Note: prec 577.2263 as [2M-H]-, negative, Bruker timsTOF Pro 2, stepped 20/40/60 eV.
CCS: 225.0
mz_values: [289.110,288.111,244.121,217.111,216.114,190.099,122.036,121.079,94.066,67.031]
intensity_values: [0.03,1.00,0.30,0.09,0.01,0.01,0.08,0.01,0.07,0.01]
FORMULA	C13H15N5O3
SMILES	Cn1ncc(C2CC2)c1C(=O)Nc1cnn(CC(=O)O)c1
